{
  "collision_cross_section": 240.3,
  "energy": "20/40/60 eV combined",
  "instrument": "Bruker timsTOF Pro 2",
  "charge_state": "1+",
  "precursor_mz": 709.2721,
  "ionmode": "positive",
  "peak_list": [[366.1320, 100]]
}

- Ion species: [2M+Na]+
- Elemental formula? C19H21NO5
- Exercise: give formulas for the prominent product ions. 366.1320 C19H21NNaO5+
